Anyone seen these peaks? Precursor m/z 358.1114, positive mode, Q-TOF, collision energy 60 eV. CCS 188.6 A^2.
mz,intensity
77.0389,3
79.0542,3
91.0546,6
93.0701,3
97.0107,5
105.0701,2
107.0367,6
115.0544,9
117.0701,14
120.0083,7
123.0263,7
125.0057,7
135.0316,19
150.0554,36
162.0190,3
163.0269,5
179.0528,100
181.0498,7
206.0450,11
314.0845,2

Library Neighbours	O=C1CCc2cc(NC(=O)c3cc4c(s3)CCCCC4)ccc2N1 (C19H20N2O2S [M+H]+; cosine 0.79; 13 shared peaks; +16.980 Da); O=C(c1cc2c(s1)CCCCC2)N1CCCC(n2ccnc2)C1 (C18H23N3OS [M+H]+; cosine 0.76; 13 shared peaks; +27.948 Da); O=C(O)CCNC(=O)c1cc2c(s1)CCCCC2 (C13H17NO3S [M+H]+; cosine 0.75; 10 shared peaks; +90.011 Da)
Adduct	[M+H-NH3]+
Candidate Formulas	C19H20ClFN4O (-0.8 ppm), C19H22N2O4S (+1.7 ppm), C20H18N6S (-1.9 ppm), C16H24Cl2N4O2 (+8.1 ppm); 117 CHNOPSFCl formulas within 10 ppm
Formula	C19H22N2O4S
Fragments	206.0450 C10H8NO4+, 179.0528 C10H11OS+, 150.0554 C8H8NO2+, 135.0316 C7H5NO2+, 125.0057 C6H5OS+
Diagnostic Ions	77.0389 = phenyl
Smiles	COc1cc(NC(=O)c2cc3c(s2)CCCCC3)c(C(N)=O)cc1OC
